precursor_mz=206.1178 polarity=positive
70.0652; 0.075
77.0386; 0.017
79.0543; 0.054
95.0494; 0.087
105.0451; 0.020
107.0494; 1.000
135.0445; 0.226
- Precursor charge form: [M+H]+
- Formula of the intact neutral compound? C12H15NO2
- Molecular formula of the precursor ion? C12H16NO2+
- Give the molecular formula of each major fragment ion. 135.0445 C8H7O2+; 107.0494 C7H7O+; 95.0494 C6H7O+; 79.0543 C6H7+; 70.0652 C4H8N+
- Structurally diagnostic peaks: 70.0652 = pyrrolinium (proline/pyrrolidine immonium)
- Enter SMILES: O=C(O)c1ccc(CN2CCCC2)cc1
- What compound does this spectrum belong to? 4-(pyrrolidin-1-ylmethyl)benzoic Acid
- MS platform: Orbitrap ID-X
- Which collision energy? 60% (normalized)
